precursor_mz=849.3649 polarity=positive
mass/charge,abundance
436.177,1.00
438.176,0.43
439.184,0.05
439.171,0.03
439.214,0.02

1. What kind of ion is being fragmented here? [2M+Na]+
2. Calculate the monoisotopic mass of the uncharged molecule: 413.1870
3. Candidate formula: C23H28ClN3O2
4. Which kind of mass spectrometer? Bruker timsTOF Pro 2
5. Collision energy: 20 eV
6. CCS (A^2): 285.1
